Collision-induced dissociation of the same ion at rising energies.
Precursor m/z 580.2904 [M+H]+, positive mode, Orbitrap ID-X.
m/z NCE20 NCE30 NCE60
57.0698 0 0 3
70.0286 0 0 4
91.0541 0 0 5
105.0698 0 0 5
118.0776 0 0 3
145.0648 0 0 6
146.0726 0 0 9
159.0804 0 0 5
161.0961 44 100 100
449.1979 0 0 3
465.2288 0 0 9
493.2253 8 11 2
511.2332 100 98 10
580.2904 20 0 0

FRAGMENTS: 493.2253 C30H29N4O3+, 161.0961 C11H13O+
FORMULA: C34H37N5O4
CLASS: Benzenoids > Benzene and substituted derivatives > Anilides
SMILES: c1cc(C(=O)N2CCOCC2)ccc1Nc1nc(-c2cccc(NC(=O)c3ccc(C(C)(C)C)cc3)c2C)cn(C)c1=O
